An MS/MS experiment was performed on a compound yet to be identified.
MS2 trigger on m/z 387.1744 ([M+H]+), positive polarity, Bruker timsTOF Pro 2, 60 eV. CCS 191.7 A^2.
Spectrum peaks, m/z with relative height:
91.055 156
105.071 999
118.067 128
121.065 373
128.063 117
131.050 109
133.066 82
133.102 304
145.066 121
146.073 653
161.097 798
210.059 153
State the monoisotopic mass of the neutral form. 386.1664
Precursor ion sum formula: C21H27N2O3S+
Main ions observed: 161.097 C11H13O+; 146.073 C10H10O+; 105.071 C8H9+
m/z 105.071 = C8H9+
Identify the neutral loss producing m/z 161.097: C10H14N2O2S
Are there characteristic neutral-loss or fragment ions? 91.055 = benzyl/tropylium
Q: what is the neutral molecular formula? C21H26N2O3S
Note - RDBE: 10
Which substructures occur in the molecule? secondary amine, aniline nitrogen, sulfonamide, benzene ring
Predicted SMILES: Cc1ccc2c(c1)OCCCC2NCc1cccc(N2CCCS2(=O)=O)c1
